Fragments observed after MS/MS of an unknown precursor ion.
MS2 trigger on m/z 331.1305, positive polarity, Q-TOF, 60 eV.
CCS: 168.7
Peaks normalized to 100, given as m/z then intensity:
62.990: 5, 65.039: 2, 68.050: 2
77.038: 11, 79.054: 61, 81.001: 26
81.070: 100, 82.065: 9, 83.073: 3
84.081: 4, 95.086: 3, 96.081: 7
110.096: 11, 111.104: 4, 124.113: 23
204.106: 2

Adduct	[M+H]+
Formula	C12H21F3N2O3S
Smiles	CN(CC(=O)NCC(F)(F)F)C1CCCCC1S(C)(=O)=O
